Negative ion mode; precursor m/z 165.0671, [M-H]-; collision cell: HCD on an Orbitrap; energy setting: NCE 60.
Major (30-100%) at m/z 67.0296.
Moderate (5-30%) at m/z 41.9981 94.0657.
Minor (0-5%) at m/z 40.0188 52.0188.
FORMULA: C8H10N2O2
SMILES: O=C(O)c1ccnn1CC1CC1
NAME: 1-(cyclopropylmethyl)-1H-pyrazole-5-carboxylic acid
